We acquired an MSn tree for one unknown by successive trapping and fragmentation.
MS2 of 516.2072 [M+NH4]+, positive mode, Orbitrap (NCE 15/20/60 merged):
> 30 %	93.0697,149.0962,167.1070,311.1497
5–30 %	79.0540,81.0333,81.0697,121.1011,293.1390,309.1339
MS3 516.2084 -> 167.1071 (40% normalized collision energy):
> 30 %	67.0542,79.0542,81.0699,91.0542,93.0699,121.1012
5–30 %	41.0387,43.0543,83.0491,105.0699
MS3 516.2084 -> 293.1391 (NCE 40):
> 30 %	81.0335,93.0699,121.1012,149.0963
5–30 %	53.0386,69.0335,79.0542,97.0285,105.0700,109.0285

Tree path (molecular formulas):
C23H34NO12+ -(C13H19NO10)-> C10H15O2+
C23H34NO12+ -(C7H13NO7)-> C16H21O5+
Which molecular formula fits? C23H30O12. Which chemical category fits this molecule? Hydrolyzable tannins. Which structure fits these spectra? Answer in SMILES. CC(C)(O)C1CC=C(C(=O)OCC2OC(Oc3cc(C(=O)O)cc(O)c3O)C(O)C(O)C2O)CC1. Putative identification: cypellocarpin A.
